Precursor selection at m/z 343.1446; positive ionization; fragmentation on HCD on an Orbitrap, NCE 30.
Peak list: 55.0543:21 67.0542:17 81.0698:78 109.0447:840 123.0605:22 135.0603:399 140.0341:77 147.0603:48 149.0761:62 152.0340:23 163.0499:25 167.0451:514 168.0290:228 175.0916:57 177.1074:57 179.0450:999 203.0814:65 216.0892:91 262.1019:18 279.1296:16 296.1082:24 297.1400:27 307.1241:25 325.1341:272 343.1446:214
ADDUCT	[M+H]+
NEUTRAL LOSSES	H2O (water) to 325.1341
FORMULA	C19H19FN2O3
GROUPS	carboxylic acid, amide, benzene ring, pyridine, piperidine, aryl fluoride
SMILES	O=C(O)c1cccc(C(=O)N2CCCCC2Cc2ccc(F)cc2)n1
